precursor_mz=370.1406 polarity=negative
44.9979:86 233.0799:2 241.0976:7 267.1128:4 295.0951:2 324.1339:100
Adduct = [M+HCOO]-
Formula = C18H19N3O3
Smiles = CNC(=O)c1cc(C(=O)NC2CC2)cn(Cc2ccccc2)c1=O
Instrument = Orbitrap ID-X
Collision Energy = NCE 20
